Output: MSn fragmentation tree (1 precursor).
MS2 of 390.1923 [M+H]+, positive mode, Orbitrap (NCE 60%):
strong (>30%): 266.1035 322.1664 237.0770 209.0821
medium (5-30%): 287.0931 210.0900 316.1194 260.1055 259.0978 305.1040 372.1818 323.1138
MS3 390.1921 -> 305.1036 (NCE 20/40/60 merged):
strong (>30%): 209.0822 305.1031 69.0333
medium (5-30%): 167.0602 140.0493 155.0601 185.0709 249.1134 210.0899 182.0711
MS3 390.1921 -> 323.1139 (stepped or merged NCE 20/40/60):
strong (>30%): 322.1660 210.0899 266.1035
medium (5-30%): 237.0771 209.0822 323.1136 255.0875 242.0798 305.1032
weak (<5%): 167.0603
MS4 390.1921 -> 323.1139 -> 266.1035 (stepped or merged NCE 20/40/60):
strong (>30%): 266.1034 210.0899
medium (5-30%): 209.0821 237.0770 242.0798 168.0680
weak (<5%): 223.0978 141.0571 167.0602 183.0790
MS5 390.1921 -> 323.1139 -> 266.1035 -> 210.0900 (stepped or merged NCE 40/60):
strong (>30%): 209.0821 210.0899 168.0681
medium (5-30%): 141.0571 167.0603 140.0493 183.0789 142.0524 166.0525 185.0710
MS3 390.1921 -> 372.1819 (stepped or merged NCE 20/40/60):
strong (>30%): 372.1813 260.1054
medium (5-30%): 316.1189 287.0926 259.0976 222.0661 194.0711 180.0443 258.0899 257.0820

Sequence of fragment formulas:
C22H24N5O2+ -(C5H11N)-> C17H13N4O2+
C22H24N5O2+ -(H2O)-> C22H22N5O+
Question: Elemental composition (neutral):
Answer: C22H23N5O2
Question: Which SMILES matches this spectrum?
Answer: CC1(C)CN(C(=O)c2ccc(-c3cccc4nc(NC(=O)C5CC5)nn34)cc2)C1
Question: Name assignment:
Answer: Solcitinib
